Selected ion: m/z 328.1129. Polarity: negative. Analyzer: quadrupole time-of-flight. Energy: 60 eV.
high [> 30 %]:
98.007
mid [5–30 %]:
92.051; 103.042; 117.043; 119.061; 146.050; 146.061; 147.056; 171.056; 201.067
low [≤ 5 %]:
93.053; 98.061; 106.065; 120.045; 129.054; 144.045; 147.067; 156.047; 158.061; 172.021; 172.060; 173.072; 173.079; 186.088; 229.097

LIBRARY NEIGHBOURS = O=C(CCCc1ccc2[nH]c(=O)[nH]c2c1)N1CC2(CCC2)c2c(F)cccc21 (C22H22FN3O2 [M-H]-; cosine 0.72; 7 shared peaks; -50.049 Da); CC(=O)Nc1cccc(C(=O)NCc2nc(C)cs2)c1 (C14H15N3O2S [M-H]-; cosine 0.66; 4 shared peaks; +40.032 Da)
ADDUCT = [M-H]-
FORMULA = C17H19N3O2S
RDBE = 10
SMILES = Cc1ncc(C(=O)NCc2cccc(NC(=O)C3CCC3)c2)s1
